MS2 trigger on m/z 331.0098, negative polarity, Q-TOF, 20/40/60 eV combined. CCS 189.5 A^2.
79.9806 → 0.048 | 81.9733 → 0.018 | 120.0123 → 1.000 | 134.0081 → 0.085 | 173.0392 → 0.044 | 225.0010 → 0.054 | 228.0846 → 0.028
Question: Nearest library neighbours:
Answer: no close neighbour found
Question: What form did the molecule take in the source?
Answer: [M-H]-
Question: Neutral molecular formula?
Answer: C11H13ClN4O2S2
Question: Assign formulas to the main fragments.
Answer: 225.0010 C8H6ClN4S-; 120.0123 C3H6NO2S-; 79.9806 H2NO2S-
Question: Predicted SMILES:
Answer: O=S(=O)(NCc1cn(Cc2ccc(Cl)s2)nn1)C1CC1
